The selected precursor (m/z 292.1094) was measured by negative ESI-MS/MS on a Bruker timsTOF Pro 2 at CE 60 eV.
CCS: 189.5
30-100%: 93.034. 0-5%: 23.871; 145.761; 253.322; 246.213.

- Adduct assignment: [M-H]-
- Give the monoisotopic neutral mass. 293.1164
- Which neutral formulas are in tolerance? C8H17FN7O2P (+0.5 ppm), C17H15N3O2 (+0.9 ppm), C16H20ClNO2 (-5.4 ppm), C9H20ClN7S (-7.7 ppm); 27 CHNOPSFCl formulas within 10 ppm
- Candidate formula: C17H15N3O2
- Determine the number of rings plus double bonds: 12
- Structure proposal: Cn1cc(NC(=O)c2ccc(Oc3ccccc3)cc2)cn1
